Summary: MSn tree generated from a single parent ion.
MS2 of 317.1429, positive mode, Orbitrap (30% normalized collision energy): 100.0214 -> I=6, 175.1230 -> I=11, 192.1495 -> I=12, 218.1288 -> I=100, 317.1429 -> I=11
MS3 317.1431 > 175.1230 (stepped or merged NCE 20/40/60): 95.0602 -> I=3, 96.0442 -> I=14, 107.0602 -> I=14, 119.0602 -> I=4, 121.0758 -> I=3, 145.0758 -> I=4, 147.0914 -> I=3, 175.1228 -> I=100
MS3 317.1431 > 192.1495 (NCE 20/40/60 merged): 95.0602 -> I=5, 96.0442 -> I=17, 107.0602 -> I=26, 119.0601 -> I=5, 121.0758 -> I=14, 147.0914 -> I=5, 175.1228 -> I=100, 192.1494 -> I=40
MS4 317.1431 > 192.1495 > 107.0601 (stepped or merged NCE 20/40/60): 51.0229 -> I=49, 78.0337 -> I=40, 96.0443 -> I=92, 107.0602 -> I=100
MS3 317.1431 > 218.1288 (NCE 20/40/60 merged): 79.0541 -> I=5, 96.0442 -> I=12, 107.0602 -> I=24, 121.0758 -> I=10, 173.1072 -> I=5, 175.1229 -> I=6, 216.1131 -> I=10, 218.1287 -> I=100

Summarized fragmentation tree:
C16H21N4OS+ -(C5H6N2OS)-> C11H15N2+
C16H21N4OS+ -(C5H3NOS)-> C11H18N3+ -(C5H11N)-> C6H7N2+
C16H21N4OS+ -(C4H5NS)-> C12H16N3O+
1. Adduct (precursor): [M+H]+
2. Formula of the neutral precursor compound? C16H20N4OS
3. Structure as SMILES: O=C(NCC1CCN(c2ccccn2)CC1)Nc1cccs1
